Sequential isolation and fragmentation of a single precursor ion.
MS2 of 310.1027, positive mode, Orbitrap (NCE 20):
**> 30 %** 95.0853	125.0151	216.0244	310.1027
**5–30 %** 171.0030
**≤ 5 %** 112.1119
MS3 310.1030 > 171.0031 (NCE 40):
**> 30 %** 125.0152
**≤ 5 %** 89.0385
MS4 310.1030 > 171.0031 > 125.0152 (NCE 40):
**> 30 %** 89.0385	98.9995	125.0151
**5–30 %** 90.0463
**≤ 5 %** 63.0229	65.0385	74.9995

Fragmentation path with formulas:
C16H21ClNOS+ -(C8H13NO)-> C8H8ClS+ -(CH2S)-> C7H6Cl+
{"adduct": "[M+H]+", "formula": "C16H20ClNOS", "smiles": "O=C(CSCc1ccccc1Cl)NC1CC2CCC1C2", "name": "N-bicyclo[2.2.1]hept-2-yl-2-[(2-chlorobenzyl)sulfanyl]acetamide"}
